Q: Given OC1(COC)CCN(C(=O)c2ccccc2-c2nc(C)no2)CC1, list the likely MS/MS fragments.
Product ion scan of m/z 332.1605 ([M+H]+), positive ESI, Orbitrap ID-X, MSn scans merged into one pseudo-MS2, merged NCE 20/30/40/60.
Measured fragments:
51.023   42, 75.023   65, 90.034   50, 102.034   41, 120.044   41, 130.029   100, 130.040   53, 187.050   82
